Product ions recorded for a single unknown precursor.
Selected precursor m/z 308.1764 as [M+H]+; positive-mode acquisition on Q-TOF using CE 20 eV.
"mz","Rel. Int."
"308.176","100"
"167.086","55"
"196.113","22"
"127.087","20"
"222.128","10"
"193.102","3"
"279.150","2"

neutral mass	307.1685
precursor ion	C19H22N3O+
fragments	222.128 C16H16N+, 196.113 C14H14N+, 167.086 C13H11+, 127.087 C6H11N2O+
formula	C19H21N3O
rdbe	11
groups	tertiary amine, urea, benzene ring
smiles	O=C1NCCN1C1CN(Cc2cccc(-c3ccccc3)c2)C1
